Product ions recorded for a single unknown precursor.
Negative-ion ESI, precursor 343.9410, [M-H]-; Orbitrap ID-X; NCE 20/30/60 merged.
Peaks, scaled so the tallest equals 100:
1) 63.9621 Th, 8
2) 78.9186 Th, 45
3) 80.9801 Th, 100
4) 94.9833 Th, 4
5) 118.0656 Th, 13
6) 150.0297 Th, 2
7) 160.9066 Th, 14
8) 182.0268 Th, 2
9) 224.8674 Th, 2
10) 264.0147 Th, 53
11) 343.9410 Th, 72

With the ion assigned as [M-H]-, the free molecule has mass 343.9410 + 1.0073 = 344.9483.
Allowing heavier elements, C12H12BrNO2S2 fits at -2.9 ppm (RDBE 7).
Can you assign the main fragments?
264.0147 C12H10NO2S2-, loss of hydrogen bromide (BrH)
160.9066 C4H2BrS-, loss of C8H9NO2S
118.0656 C8H8N-, loss of C4H3BrO2S2
80.9801 C4HS-, loss of C8H10BrNO2S
78.9186 Br-, loss of C12H11NO2S2; bromide
Result: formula C12H12BrNO2S2, SMILES O=S(=O)(NC(C)c1ccccc1)c1ccc(Br)s1
